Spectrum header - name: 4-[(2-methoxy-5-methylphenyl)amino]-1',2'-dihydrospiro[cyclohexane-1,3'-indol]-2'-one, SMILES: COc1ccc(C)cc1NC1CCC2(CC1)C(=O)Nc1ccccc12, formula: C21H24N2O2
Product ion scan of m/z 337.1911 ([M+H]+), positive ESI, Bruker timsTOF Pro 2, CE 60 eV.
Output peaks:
Peak m/z: 123.0685 130.0658 128.0500 146.0607 158.0605 132.0451 106.0656 134.0605
relative abundance: 100 65 43 39 35 30 22 19
